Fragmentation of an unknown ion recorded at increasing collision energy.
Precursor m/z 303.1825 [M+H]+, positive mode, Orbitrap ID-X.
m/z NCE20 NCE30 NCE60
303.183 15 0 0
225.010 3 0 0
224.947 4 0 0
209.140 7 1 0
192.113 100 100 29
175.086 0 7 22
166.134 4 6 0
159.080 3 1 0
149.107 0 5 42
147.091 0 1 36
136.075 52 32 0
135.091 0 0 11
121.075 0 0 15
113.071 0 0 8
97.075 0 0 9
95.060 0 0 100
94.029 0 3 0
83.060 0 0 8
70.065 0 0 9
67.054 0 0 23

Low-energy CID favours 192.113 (C10H14N3O+), whereas high-energy CID favours 95.060 (C5H7N2+).
FRAGMENTS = 192.113 C10H14N3O+; 175.086 C10H11N2O+; 149.107 C9H13N2+; 147.091 C9H11N2+; 136.075 C8H10NO+; 135.091 C8H11N2+; 121.075 C7H9N2+; 95.060 C5H7N2+
FORMULA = C16H22N4O2
SMILES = Cc1cc(C2CCCN(C(=O)NCCc3ccco3)C2)n[nH]1
